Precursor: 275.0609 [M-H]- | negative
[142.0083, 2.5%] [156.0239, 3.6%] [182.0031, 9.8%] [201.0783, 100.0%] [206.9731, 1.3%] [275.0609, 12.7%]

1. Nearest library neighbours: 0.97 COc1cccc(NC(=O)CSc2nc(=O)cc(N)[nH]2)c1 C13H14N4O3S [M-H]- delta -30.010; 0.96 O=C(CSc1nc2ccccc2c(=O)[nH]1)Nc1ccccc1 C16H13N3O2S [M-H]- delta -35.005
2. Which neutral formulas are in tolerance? C12H18ClO3P (-0.1 ppm), C12H12N4O2S (+0.3 ppm), C12H9F5N2 (-1.5 ppm), C7H15F2N2O5P (-1.8 ppm), C9H13FN4O3S (-3.9 ppm); 22 CHNOPSFCl formulas within 5 ppm
3. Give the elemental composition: C12H12N4O2S
4. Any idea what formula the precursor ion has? C12H11N4O2S-
5. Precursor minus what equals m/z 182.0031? C6H7N
6. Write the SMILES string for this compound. Cc1n[nH]c(SCC(=O)Nc2ccccc2)nc1=O
7. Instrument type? Orbitrap ID-X
8. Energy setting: 20% (normalized)
